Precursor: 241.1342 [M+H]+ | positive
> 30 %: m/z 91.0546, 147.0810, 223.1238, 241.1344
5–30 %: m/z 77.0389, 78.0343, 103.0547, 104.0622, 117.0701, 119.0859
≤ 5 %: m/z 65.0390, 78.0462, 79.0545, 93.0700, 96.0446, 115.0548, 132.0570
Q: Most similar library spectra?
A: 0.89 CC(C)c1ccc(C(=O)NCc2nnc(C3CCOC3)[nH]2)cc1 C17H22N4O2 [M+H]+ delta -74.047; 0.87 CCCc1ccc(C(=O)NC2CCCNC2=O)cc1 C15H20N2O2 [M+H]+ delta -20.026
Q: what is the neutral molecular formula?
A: C15H16N2O
Q: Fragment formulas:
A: 223.1238 C15H15N2+; 147.0810 C10H11O+; 91.0546 C7H7+
Q: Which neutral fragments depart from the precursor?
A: H2O (water) to 223.1238
Q: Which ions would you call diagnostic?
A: 91.0546 = benzyl/tropylium, 77.0389 = phenyl
Q: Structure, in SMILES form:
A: c1(C(=O)Nc2ccccn2)ccc(C(C)C)cc1
Q: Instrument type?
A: Bruker timsTOF Pro 2
Q: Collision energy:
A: 20/40/60 eV combined
Q: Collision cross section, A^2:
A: 159.2
